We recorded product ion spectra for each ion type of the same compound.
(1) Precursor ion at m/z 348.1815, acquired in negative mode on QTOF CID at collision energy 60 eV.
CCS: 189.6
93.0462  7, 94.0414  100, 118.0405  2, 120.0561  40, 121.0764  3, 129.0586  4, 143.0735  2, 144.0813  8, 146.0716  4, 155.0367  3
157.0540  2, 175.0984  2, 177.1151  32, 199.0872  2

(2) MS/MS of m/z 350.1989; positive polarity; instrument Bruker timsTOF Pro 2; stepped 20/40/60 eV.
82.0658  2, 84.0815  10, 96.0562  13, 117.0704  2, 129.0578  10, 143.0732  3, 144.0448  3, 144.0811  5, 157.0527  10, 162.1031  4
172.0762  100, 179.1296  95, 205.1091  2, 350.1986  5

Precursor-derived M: 349.1888 from 348.1815 as [M-H]-, 349.1916 from 350.1989 as [M+H]+.
Question: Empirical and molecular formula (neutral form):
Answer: C20H23N5O
Question: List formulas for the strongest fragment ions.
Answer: from the [M+H]+ precursor, 179.1296 C9H15N4+, 172.0762 C11H10NO+, 157.0527 C8H5N4+, 129.0578 C9H7N+, 96.0562 C4H6N3+
Question: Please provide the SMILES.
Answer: CCc1cccc2c(C(=O)N3CCC(Nc4cccnn4)CC3)c[nH]c12
